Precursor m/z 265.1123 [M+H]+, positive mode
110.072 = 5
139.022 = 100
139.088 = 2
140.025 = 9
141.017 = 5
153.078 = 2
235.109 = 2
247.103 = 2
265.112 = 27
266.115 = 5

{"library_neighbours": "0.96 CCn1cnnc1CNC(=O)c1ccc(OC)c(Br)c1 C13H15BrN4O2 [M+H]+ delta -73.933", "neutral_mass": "264.1045", "candidate_formulas": "C13H22Cl2O (+1.0 ppm), C12H22ClO2P (+1.6 ppm), C12H16N4OS (+2.0 ppm), C7H11F3N8 (-3.2 ppm), C8H16N4O6 (-7.4 ppm); 19 CHNOPSFCl formulas within 10 ppm", "formula": "C12H16N4OS", "groups": "amide, thiophene", "smiles": "CCc1ccc(C(=O)NCc2nncn2CC)s1", "instrument": "Bruker timsTOF Pro 2", "collision_energy": "20 eV", "ccs": "163.3"}
